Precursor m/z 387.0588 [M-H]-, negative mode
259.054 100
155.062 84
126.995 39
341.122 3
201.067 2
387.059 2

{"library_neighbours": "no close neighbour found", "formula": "C19H17ClN2O3S", "fragments": "259.054 C13H11N2O2S-; 155.062 C10H7N2-; 126.995 C6H4ClO-", "smiles": "O=c1[nH]c(SCCOc2ccc(Cl)cc2)nc(O)c1Cc1ccccc1", "instrument": "Orbitrap ID-X", "collision_energy": "NCE 15/20/60 merged"}
